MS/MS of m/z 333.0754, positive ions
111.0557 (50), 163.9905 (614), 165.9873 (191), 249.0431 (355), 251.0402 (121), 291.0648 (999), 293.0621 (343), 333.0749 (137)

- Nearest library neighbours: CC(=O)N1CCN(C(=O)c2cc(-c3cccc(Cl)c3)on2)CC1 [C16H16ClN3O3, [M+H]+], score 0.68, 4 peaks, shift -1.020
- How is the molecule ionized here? [M+H]+
- What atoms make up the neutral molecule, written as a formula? C15H13ClN4O3
- Assign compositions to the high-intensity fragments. 291.0648 C13H12ClN4O2+, 249.0431 C12H10ClN2O2+, 163.9905 C8H3ClNO+
- Structure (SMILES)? Cc1nc(C2CN(C(=O)c3cc(C#N)ccc3Cl)CCO2)no1
- Which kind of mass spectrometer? Bruker timsTOF Pro 2
- Which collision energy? 20 eV
- CCS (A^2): 171.5
